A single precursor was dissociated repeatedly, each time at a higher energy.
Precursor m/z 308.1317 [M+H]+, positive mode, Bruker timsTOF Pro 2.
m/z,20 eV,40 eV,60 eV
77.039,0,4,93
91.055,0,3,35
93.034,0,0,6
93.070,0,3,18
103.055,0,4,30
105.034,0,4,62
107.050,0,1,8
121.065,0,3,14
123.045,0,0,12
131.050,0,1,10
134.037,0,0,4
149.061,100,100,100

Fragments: 149.061 C9H9O2+; 123.045 C7H7O2+; 121.065 C8H9O+; 105.034 C7H5O+; 103.055 C8H7+; 93.070 C7H9+; 91.055 C7H7+; 77.039 C6H5+
Formula: C16H21NO3S
Smiles: O=C(CSCc1cccc2c1OCCO2)NC1CCCC1
